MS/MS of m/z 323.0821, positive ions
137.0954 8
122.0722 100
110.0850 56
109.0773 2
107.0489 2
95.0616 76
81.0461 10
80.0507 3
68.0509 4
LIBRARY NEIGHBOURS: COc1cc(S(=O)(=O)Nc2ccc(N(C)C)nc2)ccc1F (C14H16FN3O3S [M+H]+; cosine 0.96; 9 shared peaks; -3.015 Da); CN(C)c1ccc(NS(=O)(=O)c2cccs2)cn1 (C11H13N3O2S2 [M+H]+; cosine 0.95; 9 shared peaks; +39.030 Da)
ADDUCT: [M+H]+
NEUTRAL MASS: 322.0736
CANDIDATE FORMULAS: C11H16F5O3P (-2.8 ppm), C12H16ClF5O2 (-3.3 ppm), C11H11FN8OS (-3.8 ppm), C13H14N4O4S (+3.9 ppm), C9H18Cl2F2N4O2 (-8.3 ppm); 86 CHNOPSFCl formulas within 10 ppm
FORMULA: C13H14N4O4S
GROUPS: nitro, sulfonamide, benzene ring, pyridine
NAME: N-[6-(dimethylamino)pyridin-3-yl]-4-nitrobenzene-1-sulfonamide
SMILES: CN(C)c1ccc(NS(=O)(=O)c2ccc([N+](=O)[O-])cc2)cn1
INSTRUMENT: Bruker timsTOF Pro 2
COLLISION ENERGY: 60 eV
